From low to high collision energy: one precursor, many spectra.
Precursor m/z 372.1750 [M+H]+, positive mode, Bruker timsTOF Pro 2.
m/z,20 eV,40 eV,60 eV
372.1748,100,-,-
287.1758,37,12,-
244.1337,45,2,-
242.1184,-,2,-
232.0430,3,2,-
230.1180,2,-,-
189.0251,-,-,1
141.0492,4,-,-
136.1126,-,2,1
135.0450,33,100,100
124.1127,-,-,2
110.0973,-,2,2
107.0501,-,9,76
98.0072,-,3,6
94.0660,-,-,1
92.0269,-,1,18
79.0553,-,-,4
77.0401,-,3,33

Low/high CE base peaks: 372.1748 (C20H26N3O2S+) / 135.0450 (C8H7O2+).
{"fragments": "287.1758 C17H23N2O2+, 244.1337 C15H18NO2+, 135.0450 C8H7O2+, 107.0501 C7H7O+, 77.0401 C6H5+", "formula": "C20H25N3O2S", "smiles": "COc1cccc(C(=O)N2CCC3(CC2)CC3N(C)Cc2nccs2)c1"}
